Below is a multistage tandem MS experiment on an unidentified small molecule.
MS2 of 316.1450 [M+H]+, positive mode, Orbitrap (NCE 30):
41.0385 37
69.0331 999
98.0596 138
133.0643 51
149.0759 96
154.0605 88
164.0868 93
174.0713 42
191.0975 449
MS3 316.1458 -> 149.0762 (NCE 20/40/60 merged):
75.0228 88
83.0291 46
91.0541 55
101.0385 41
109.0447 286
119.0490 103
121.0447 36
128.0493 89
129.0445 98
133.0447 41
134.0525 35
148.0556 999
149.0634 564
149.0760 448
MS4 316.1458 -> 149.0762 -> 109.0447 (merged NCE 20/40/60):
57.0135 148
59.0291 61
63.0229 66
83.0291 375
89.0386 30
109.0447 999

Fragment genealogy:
C17H19FN3O2+ -(C7H9N3O2)-> C10H10F+ -(C3H4)-> C7H6F+
MolecularFormula: C17H18FN3O2. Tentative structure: Cc1ccc(F)cc1C1(c2noc(CNC(=O)C3CC3)n2)CC1.
